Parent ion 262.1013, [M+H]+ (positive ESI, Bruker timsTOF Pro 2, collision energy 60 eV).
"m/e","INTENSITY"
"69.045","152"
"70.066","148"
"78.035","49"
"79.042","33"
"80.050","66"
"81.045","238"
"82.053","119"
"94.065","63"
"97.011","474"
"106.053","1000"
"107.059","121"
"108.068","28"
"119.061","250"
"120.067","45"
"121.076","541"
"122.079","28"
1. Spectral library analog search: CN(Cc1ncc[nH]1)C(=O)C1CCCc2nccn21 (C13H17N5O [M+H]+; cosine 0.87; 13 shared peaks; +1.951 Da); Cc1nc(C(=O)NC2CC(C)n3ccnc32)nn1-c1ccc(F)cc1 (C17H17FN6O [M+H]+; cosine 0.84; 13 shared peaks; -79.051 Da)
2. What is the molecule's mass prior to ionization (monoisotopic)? 261.0936
3. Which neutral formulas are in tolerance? C8H18F2NO4P (-0.5 ppm), C5H17ClFN7S (+0.6 ppm), C13H15N3OS (+1.7 ppm); 23 CHNOPSFCl formulas within 10 ppm
4. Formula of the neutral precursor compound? C13H15N3OS
5. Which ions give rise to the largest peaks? 121.076 C7H9N2+, 119.061 C7H7N2+, 106.053 C6H6N2+, 97.011 C5H5S+, 82.053 C4H6N2+, 81.045 C4H5N2+, 70.066 C4H8N+, 69.045 C3H5N2+
6. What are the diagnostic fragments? 70.066 = pyrrolinium (proline/pyrrolidine immonium)
7. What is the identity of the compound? 1-[2-(1H-imidazol-2-yl)pyrrolidin-1-yl]-2-(thiophen-2-yl)ethan-1-one
8. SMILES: O=C(Cc1cccs1)N1CCCC1c1ncc[nH]1
